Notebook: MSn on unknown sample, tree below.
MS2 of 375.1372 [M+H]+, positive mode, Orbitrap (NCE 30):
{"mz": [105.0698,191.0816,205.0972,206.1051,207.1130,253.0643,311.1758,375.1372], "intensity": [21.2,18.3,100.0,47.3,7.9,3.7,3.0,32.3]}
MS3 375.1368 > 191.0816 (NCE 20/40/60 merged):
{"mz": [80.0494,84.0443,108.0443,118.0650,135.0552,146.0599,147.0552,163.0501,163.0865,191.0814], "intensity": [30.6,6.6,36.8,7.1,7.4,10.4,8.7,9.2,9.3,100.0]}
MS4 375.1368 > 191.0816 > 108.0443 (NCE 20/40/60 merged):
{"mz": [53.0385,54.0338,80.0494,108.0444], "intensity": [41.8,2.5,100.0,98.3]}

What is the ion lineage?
C19H23N2O4S+ -(C9H12O2S)-> C10H11N2O2+
1. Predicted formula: C19H22N2O4S
2. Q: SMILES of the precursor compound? COc1ccc(NS(=O)(=O)CCc2ccccc2)cc1N1CCCC1=O
